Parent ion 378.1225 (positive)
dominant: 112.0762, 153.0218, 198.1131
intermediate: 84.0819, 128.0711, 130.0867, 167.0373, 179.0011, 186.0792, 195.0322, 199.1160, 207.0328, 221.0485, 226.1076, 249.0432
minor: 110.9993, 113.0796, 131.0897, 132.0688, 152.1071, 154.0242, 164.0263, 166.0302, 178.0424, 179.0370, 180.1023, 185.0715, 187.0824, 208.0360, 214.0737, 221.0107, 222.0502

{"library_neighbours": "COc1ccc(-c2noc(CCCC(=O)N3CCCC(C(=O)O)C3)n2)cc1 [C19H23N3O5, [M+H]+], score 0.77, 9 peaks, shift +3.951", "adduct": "[M+H]+", "neutral_mass": "377.1142", "formula": "C18H20ClN3O4", "fragments": "221.0485 C11H10ClN2O+, 207.0328 C10H8ClN2O+, 198.1131 C10H16NO3+, 167.0373 C8H8ClN2+, 153.0218 C7H6ClN2+, 130.0867 C6H12NO2+, 112.0762 C6H10NO+, 84.0819 C5H10N+", "diagnostic_ions": "84.0819 = tetrahydropyridinium (piperidine type)", "smiles": "O=C(O)C1CCCN(C(=O)CCCc2nc(-c3ccc(Cl)cc3)no2)C1", "instrument": "Bruker timsTOF Pro 2", "collision_energy": "40 eV", "ccs": "186.2"}
